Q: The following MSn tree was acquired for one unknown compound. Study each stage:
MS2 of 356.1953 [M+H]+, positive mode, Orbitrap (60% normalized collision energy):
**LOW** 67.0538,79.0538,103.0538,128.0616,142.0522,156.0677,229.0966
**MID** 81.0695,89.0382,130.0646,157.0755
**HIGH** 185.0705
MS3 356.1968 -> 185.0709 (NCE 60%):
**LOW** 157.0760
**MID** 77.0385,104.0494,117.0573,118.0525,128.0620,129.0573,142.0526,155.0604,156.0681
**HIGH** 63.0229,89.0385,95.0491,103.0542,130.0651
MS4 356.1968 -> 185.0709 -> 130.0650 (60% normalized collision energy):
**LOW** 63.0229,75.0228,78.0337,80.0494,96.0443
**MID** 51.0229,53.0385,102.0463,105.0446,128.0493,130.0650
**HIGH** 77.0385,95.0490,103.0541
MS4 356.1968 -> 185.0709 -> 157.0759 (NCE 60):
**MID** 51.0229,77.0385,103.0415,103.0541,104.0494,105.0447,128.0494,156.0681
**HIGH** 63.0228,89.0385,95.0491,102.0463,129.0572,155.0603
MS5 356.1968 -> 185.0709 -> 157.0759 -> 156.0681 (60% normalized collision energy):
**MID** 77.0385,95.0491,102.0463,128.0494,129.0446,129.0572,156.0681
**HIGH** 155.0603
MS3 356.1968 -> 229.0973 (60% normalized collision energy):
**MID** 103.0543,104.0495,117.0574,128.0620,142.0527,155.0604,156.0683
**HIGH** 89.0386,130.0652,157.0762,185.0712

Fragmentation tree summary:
C20H26N3O3+ -(C9H17NO2)-> C11H9N2O+ -(C2HNO)-> C9H8N+
C20H26N3O3+ -(C9H17NO2)-> C11H9N2O+ -(CO)-> C10H9N2+ -(H)-> C10H8N2+
C20H26N3O3+ -(C7H13NO)-> C13H13N2O2+
{"formula": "C20H25N3O3", "smiles": "Cc1cc(C(=O)N2CCOC3(CCOCC3)CC2)ccc1-n1cccn1"}
